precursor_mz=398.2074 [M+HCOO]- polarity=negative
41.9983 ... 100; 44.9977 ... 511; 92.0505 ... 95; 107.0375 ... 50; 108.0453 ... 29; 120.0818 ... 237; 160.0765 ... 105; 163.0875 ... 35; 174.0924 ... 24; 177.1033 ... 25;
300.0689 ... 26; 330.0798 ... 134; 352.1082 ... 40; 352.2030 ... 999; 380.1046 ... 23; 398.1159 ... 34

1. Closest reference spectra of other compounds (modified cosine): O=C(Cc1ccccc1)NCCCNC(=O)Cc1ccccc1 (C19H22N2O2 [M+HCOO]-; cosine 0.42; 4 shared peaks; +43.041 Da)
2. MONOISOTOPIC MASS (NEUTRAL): 353.2103
3. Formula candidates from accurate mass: C14H24FN9O (+1.2 ppm), C11H25F2N9O2 (-2.1 ppm), C14H32FN5S2 (+2.5 ppm), C15H32ClN3O4 (+3.0 ppm), C21H27N3O2 (-3.2 ppm); 16 CHNOPSFCl formulas within 5 ppm
4. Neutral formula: C21H27N3O2
5. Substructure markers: 41.9983 = cyanate
6. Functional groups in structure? amide; methoxy; aniline nitrogen; benzene ring; pyrrolidine
7. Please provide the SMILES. COc1ccccc1N1CCC(CNC(=O)c2cc3c([nH]2)CCCC3)C1
8. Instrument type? Orbitrap ID-X, MSn scans merged into one pseudo-MS2
9. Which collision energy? merged NCE 15/20/40/60
